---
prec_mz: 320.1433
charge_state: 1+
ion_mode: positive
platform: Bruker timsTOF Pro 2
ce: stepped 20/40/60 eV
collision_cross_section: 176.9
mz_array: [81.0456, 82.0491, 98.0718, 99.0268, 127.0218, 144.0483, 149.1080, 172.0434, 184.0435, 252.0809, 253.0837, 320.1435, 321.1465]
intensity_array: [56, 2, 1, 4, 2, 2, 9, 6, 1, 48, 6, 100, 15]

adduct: [M+H]+
formula: C16H21N3O2S
smiles: O=C1CC2(CCSC2)C(=O)N1Cc1ccn(C2CCCC2)n1
